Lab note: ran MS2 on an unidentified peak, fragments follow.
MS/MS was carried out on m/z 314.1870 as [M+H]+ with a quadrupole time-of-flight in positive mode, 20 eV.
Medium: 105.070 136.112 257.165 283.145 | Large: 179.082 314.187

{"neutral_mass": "313.1790", "neutral_losses": "CH5N (methylamine) to 283.145", "formula": "C18H23N3O2", "groups": "amide; benzene ring; imidazole", "smiles": "Cc1ccccc1CN(C)C(=O)C1CCCOC1c1ncc[nH]1", "name": "(2R,3R)-2-(1H-imidazol-2-yl)-N-methyl-N-[(2-methylphenyl)methyl]oxane-3-carboxamide"}
